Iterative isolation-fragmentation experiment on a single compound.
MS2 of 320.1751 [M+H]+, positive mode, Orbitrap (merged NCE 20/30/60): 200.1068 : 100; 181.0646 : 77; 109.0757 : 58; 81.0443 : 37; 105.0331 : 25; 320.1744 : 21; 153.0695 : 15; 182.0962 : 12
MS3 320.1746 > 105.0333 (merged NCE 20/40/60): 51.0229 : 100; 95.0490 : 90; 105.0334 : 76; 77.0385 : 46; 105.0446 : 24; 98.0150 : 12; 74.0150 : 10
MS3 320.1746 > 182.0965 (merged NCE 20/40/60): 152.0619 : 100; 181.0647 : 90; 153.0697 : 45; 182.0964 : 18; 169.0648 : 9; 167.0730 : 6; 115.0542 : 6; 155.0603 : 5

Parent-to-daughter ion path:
C20H22N3O+ -(C13H17N3)-> C7H5O+
C20H22N3O+ -(C7H10N2O)-> C13H12N+
Question: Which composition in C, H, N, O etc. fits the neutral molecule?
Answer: C20H21N3O
Question: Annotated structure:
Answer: CCn1cc(CN(C)C(=O)c2ccc(-c3ccccc3)cc2)cn1
Question: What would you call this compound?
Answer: N-[(1-ethyl-1H-pyrazol-4-yl)methyl]-N-methylbiphenyl-4-carboxamide
